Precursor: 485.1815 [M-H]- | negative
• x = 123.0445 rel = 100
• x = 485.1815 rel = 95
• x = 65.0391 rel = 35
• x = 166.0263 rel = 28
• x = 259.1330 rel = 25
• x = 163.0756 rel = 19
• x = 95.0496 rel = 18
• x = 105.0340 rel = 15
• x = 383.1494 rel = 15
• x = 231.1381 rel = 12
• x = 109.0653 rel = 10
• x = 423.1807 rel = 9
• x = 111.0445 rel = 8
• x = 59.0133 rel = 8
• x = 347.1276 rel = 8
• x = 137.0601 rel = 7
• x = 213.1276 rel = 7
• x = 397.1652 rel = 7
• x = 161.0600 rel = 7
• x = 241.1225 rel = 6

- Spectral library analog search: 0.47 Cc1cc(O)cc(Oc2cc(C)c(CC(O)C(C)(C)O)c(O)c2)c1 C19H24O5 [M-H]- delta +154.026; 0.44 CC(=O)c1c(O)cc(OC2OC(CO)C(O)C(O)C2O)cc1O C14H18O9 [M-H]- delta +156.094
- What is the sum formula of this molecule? C26H30O9
- Main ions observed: 166.0263 C8H6O4-, 123.0445 C7H7O2-, 65.0391 C5H5-
- Which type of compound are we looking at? Steroids and steroid derivatives
- Biosynthetic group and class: Terpenoids; Triterpenoids
- Tentative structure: O1CC23C(CC1=O)OC(C)(C)C2C(=O)C(O)C1(C)C3CCC2(C)C(c3ccoc3)OC(=O)C3OC321
- Proper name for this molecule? Rutaevin
- Instrument: Orbitrap ID-X
- Collision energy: merged NCE 20/45/60
